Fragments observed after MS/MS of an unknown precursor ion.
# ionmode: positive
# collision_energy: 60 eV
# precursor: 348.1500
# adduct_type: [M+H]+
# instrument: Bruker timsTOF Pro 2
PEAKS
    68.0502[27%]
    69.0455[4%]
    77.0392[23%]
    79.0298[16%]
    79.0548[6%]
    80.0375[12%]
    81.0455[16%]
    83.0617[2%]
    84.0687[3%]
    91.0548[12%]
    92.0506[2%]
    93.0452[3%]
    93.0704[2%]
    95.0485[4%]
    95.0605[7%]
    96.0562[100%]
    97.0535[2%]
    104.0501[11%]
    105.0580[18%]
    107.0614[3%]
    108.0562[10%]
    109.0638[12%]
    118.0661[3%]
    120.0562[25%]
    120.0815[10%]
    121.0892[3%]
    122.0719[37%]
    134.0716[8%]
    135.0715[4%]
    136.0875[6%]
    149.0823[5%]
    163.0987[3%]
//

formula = C16H21N5O2S
smiles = CN(C)c1cccc(S(=O)(=O)N2CCN(c3cnccn3)CC2)c1
